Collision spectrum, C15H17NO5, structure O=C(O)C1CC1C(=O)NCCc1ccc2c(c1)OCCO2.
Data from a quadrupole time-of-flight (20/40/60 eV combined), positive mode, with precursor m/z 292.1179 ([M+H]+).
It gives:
91.0549 24
107.0499 4
113.0241 3
117.0707 2
119.0502 7
163.0766 100
180.1031 6
246.1132 8
274.1084 6
275.0946 5
292.1192 6
